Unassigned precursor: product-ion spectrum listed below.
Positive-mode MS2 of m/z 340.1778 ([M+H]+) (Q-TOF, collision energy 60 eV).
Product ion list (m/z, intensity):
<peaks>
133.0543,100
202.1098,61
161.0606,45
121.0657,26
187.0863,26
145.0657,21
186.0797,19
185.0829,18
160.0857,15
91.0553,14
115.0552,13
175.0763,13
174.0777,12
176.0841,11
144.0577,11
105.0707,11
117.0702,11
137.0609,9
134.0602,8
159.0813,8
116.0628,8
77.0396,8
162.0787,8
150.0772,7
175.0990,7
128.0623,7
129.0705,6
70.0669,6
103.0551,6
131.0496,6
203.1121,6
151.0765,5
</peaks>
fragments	202.1098 C10H12N5+, 161.0606 C10H9O2+, 145.0657 C10H9O+, 133.0543 C8H7NO+, 121.0657 C8H9O+
diagnostic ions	91.0553 = benzyl/tropylium
formula	C18H21N5O2
rdbe	11
smiles	COc1ccc(C2CCCN2c2ncnc3c2cnn3C)c(OC)c1
